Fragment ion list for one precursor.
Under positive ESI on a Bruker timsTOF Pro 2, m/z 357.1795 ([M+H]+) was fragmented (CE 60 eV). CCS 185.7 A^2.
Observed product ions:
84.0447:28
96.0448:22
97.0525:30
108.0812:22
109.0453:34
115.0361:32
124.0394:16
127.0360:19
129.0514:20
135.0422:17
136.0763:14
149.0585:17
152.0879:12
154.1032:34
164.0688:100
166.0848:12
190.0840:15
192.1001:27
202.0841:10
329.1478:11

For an [M+H]+ ion, the uncharged species has mass 357.1795 - 1.0073 = 356.1722 Da.
Taking C18H23F3N2O2 from the 59 candidates at 10 ppm (+3.0 ppm error, RDBE 7).
The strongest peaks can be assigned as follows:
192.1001 C9H13F3N+, loss of C9H11NO2
164.0688 C7H9F3N+, loss of C11H15NO2
109.0453 C7H6F+, loss of C11H18F2N2O2
97.0525 C5H7NO+, loss of C13H17F3NO
84.0447 C4H6NO+, loss of C14H18F3NO
This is 6-[2-(cyclopropylmethyl)-4-methyl-1,3-oxazole-5-carbonyl]-9-(trifluoromethyl)-6-azaspiro[3.5]nonane (C18H23F3N2O2): C1N(C(=O)c2oc(CC3CC3)nc2C)CCC(C(F)(F)F)C12CCC2
